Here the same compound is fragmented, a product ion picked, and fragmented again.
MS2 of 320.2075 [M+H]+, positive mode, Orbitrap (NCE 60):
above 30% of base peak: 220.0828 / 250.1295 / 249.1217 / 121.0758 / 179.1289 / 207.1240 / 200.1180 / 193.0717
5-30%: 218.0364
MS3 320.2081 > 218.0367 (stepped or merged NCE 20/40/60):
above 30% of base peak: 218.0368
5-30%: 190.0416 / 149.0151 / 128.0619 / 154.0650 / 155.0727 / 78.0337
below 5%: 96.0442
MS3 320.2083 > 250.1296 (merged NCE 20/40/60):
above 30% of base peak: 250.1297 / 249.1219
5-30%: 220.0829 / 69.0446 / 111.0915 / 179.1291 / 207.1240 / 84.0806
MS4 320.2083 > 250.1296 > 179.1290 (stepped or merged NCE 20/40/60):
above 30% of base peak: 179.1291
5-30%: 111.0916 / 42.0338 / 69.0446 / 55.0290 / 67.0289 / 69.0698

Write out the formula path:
C16H26N5O2+ -(C5H10)-> C11H16N5O2+ -(C2HNO2)-> C9H15N4+
FORMULA	C16H25N5O2
SMILES	CCCCCn1c(N2CCCCC2)nc2c1c(=O)[nH]c(=O)n2C
NAME	3-methyl-7-pentyl-8-piperidin-1-ylpurine-2,6-dione
